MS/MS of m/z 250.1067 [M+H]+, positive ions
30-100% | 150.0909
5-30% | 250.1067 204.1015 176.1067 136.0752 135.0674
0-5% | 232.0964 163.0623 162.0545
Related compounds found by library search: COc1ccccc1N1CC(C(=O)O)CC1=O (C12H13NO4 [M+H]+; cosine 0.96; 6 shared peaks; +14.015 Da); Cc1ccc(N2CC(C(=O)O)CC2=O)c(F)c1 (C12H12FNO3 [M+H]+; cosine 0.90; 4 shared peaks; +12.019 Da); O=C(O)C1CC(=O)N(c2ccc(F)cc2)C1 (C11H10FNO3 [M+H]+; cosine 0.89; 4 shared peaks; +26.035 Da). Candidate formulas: C8H16ClN5O2 (+0.7 ppm), C7H16N5O3P (+1.4 ppm), C11H17F2NOS (-1.9 ppm), C8H15F4NO3 (+2.5 ppm), C13H15NO4 (-2.7 ppm); 6 CHNOPSFCl formulas within 5 ppm. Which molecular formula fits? C13H15NO4. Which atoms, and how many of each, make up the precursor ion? C13H16NO4+. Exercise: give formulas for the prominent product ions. 232.0964 C13H14NO3+, 204.1015 C12H14NO2+, 176.1067 C11H14NO+, 150.0909 C9H12NO+, 136.0752 C8H10NO+, 135.0674 C8H9NO+. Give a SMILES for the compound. C1(=O)CC(C(=O)O)CN1c1cc(C)ccc1OC. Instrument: Orbitrap ID-X. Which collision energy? 30% (normalized).
